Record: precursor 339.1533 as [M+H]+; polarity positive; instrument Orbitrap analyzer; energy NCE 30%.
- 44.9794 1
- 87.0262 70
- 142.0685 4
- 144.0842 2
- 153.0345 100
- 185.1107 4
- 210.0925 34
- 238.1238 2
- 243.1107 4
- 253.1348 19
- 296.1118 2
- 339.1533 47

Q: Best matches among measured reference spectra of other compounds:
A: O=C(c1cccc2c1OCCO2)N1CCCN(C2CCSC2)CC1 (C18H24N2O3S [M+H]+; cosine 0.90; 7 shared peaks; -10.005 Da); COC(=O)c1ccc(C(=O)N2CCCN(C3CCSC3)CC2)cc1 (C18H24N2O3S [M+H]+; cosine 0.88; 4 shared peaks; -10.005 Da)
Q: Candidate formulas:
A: C17H23FN2O2S (-1.2 ppm), C11H22F4N2O5 (-1.4 ppm), C11H23ClN6O4 (-2.7 ppm), C19H27ClOS (-3.2 ppm); 23 CHNOPSFCl formulas within 5 ppm
Q: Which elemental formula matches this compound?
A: C17H23FN2O2S
Q: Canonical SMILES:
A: COc1ccc(C(=O)N2CCCN(C3CCSC3)CC2)cc1F
